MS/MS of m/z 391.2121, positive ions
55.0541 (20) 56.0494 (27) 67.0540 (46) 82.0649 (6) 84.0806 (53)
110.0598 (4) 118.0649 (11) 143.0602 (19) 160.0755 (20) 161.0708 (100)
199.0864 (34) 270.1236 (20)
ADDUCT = [M+H]+
FORMULA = C23H26N4O2
FRAGMENTS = 199.0864 C12H11N2O+; 161.0708 C9H9N2O+; 84.0806 C5H10N+; 67.0540 C5H7+; 56.0494 C3H6N+
SMILES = Cc1cc(C)cc(NC(=O)N2CCC(n3cnc4ccc(C)cc4c3=O)CC2)c1
NAME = N-(3,5-DIMETHYLPHENYL)-4-(6-METHYL-4-OXO-3,4-DIHYDROQUINAZOLIN-3-YL)PIPERIDINE-1-CARBOXAMIDE
INSTRUMENT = Orbitrap ID-X
COLLISION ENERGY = NCE 60
